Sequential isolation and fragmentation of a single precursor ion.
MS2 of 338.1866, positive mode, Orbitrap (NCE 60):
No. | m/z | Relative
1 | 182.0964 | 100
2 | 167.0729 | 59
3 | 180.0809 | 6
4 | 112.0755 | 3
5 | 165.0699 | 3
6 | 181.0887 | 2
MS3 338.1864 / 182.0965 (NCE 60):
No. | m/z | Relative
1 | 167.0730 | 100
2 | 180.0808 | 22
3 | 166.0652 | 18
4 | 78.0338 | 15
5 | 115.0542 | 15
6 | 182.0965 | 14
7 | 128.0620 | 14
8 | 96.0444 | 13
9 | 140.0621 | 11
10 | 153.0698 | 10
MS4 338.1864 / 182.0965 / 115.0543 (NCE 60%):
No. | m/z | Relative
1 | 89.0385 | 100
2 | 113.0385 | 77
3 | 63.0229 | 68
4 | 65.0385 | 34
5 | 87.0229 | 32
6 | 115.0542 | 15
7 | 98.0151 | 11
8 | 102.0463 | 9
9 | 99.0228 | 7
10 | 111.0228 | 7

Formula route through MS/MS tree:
C20H24N3O2+, minus C7H12N2O2 gives C13H12N+
Question: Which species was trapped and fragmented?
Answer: [M+H]+
Question: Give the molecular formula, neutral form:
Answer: C20H23N3O2
Question: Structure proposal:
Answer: CC(NC(=O)C1(C)CCC(=O)NC1)c1ccc(-c2cccnc2)cc1
Question: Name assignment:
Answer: 3-methyl-6-oxo-N-{1-[4-(pyridin-3-yl)phenyl]ethyl}piperidine-3-carboxamide
